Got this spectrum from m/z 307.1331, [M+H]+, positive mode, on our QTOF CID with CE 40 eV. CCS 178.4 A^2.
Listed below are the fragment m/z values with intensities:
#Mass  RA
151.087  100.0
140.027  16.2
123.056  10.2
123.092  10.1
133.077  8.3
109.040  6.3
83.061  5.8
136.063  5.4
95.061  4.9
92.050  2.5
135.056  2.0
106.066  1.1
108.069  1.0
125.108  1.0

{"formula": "C15H19ClN4O", "smiles": "Cc1n[nH]c(C(C)C)c1C(=O)NC(C)c1ccc(Cl)cn1"}
